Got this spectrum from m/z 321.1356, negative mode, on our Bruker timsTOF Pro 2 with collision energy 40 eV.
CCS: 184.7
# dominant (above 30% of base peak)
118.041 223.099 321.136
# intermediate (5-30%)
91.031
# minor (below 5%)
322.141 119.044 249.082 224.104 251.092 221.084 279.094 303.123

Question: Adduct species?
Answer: [M-H]-
Question: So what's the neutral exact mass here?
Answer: 322.1430
Question: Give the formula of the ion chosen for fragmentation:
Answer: C18H17N4O2-
Question: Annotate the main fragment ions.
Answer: 223.099 C13H11N4-; 118.041 C6H4N3-
Question: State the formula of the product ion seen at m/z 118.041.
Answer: C6H4N3-
Question: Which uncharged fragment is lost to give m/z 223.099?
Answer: C5H6O2
Question: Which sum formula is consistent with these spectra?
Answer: C18H18N4O2
Question: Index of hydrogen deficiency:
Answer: 12
Question: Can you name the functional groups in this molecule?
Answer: amide; benzene ring; pyridine
Question: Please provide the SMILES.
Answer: O=C(Nc1ccc(Cc2nnc3ccccn23)cc1)C1CCCO1
